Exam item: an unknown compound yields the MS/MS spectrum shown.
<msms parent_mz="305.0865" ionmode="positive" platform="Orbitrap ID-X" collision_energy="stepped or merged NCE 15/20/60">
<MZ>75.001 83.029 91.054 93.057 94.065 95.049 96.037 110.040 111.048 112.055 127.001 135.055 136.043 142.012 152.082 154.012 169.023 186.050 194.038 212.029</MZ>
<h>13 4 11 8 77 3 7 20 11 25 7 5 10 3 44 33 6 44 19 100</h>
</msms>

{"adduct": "[M+H]+", "formula": "C14H13FN4OS", "smiles": "O=C(NNC(=S)Nc1ccc(F)cc1)Nc1ccccc1", "name": "2-{[(4-fluorophenyl)amino]carbonothioyl}-N-phenylhydrazinecarboxamide"}
